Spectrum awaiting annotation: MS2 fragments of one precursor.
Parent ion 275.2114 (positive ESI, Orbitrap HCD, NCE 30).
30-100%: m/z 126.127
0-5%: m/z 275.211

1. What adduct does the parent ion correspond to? [M+H]+
2. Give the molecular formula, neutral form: C17H26N2O
3. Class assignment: Amino acids, peptides, and analogues
4. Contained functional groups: amide, tertiary amine, benzene ring, piperidine
5. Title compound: Ropivacaine
6. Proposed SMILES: CCCN1CCCCC1C(=O)Nc1c(C)cccc1C
